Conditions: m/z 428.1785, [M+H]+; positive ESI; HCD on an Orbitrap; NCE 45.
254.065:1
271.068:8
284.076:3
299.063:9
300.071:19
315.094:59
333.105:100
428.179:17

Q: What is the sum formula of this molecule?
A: C23H23F2N3O3
Q: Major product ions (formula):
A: 315.094 C17H13F2N2O2+; 300.071 C16H10F2N2O2+; 299.063 C16H9F2N2O2+; 284.076 C16H10F2N2O+; 271.068 C15H9F2N2O+
Q: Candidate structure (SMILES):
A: COc1cc2nc(C(=O)N3CCCCC3)cc(Nc3ccc(F)c(F)c3)c2cc1OC
Q: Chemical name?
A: N-(3,4-DIFLUOROPHENYL)-6,7-DIMETHOXY-2-(PIPERIDINE-1-CARBONYL)QUINOLIN-4-AMINE
